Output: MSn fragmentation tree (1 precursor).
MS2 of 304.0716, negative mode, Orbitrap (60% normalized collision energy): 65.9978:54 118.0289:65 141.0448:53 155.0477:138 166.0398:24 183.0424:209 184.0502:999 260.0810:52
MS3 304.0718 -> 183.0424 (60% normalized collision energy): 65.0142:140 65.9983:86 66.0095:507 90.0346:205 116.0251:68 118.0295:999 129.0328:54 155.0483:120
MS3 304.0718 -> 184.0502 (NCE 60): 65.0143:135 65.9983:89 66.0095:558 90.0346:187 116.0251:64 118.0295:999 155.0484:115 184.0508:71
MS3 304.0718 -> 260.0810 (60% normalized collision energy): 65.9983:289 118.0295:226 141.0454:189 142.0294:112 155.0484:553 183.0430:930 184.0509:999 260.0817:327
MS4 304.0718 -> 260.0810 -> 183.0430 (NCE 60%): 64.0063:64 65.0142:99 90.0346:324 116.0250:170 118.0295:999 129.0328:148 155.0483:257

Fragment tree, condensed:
C17H10N3O3- -(C7H5O2)-> C10H5N3O-
C17H10N3O3- -(C7H4O2)-> C10H6N3O-
C17H10N3O3- -(CO2)-> C16H10N3O- -(C6H5)-> C10H5N3O-
Adduct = [M-H]-
Formula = C17H11N3O3
Class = Benzenoids > Benzene and substituted derivatives > Benzoic acids and derivatives
Smiles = O=C(O)c1cccc(Nc2ncnc3c2oc2ccccc23)c1
Name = 3-([1]benzofuro[3,2-d]pyrimidin-4-ylamino)benzoic acid
